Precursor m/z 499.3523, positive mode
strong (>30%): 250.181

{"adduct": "[2M+H]+", "neutral_mass": "249.1729", "formula": "C15H23NO2", "precursor_ion": "C30H47N2O4+", "instrument": "Bruker timsTOF Pro 2", "collision_energy": "20 eV", "ccs": "233.8"}
